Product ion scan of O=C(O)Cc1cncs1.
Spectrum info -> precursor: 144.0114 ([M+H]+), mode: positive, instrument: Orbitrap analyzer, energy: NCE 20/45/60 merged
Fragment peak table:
S (over 30%): 99.0134 [C4H5NS+] 144.0110 [C5H6NO2S+]
M (5 to 30%): 70.9947 72.0025 98.0056 [C4H4NS+] 126.0005 [C5H4NOS+]
W (up to 5%): 44.9792 54.0336
